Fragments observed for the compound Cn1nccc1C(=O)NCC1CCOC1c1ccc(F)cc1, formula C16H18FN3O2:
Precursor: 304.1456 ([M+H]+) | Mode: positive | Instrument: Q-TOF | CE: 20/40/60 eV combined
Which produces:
83.0605 = 0.09, 95.0606 = 0.06, 109.0401 = 1.00, 138.0669 = 0.43, 146.0530 = 0.08, 161.0767 = 0.06, 304.1463 = 0.51
CCS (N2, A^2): 169.2
